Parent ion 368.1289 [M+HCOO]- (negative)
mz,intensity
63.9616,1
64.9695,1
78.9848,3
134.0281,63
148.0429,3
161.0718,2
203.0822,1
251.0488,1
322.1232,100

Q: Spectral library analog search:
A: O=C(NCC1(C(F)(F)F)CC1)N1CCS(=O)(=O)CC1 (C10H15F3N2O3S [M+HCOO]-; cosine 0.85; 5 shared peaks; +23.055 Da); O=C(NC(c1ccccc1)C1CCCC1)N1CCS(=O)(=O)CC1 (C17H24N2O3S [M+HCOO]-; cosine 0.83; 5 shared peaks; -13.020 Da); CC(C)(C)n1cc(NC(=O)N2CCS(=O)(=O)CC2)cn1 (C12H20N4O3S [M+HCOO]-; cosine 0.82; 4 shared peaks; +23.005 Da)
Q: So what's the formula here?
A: C15H21N3O3S
Q: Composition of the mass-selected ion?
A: C16H22N3O5S-
Q: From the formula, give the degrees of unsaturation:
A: 7
Q: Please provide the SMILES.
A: N1(S(=O)(=O)CCNC(=O)C2CC2c2cccnc2)CCCC1
Q: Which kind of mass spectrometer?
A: Bruker timsTOF Pro 2
Q: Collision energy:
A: 20/40/60 eV combined
Q: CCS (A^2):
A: 193.2
